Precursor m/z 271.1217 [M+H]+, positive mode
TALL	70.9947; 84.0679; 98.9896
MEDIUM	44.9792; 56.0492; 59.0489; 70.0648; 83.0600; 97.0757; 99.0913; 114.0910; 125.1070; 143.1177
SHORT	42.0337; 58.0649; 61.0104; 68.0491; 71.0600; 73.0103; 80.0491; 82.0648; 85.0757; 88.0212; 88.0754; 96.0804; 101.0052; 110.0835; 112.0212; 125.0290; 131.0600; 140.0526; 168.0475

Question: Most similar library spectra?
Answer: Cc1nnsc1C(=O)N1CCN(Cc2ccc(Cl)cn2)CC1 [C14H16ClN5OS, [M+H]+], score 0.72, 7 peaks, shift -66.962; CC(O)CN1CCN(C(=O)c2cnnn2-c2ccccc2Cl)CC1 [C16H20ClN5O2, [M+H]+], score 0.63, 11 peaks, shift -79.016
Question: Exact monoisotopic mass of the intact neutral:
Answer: 270.1150
Question: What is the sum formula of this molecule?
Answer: C11H18N4O2S
Question: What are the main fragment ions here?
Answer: 84.0679 C4H8N2+; 83.0600 C4H7N2+; 56.0492 C3H6N+
Question: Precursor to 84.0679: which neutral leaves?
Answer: C7H11N2O2S
Question: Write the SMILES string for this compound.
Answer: Cc1nnsc1C(=O)N1CCN(CC(C)O)CC1
Question: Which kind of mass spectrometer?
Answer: Orbitrap ID-X
Question: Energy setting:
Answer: 60% (normalized)
